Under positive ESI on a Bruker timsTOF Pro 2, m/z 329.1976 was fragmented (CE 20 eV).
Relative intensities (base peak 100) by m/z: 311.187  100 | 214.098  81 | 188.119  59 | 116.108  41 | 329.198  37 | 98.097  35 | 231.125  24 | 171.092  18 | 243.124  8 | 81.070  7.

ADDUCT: [M+H]+
FORMULA: C18H24N4O2
SMILES: O=C(NCCc1ccc(-n2cccn2)cc1)NCC1CCCC1O
NAME: 3-[(2-hydroxycyclopentyl)methyl]-1-{2-[4-(1H-pyrazol-1-yl)phenyl]ethyl}urea
